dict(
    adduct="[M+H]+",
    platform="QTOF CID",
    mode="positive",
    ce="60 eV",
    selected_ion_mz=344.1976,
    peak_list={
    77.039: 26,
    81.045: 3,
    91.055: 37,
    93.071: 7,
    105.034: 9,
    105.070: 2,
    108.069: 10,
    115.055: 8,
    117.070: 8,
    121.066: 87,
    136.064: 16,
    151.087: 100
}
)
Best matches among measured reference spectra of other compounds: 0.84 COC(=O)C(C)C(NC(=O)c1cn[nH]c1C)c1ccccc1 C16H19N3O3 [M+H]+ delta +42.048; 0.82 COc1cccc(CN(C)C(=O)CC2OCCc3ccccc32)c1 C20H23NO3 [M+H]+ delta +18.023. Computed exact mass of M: 343.1896. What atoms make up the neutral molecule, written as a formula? C19H25N3O3. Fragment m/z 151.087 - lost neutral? C11H15NO2. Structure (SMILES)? COC(=O)C(C)C(NC(=O)c1cc(C(C)C)n(C)n1)c1ccccc1.
